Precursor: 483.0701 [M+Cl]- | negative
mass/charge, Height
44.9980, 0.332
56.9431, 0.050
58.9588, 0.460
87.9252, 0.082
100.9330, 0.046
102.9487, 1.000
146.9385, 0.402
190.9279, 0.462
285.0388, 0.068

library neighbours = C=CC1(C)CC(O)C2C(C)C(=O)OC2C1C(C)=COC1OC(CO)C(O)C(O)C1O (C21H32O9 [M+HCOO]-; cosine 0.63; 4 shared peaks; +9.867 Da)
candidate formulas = C21H20O11 (+0.3 ppm), C25H18ClF5 (-2.3 ppm), C18H21ClN8S2 (-2.7 ppm), C16H28ClF2N2O2PS2 (+4.6 ppm); 174 CHNOPSFCl formulas within 5 ppm
formula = C21H20O11
fragments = 44.9980 CHO2-
np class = Shikimates and Phenylpropanoids > Flavonoids > Flavones
smiles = O=c1cc(-c2ccc(O)c(O)c2)oc2cc(OC3OC(CO)C(O)C(O)C3O)cc(O)c12
name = Cynaroside
instrument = Orbitrap ID-X, MSn scans merged into one pseudo-MS2
collision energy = merged NCE 20/30/40/60
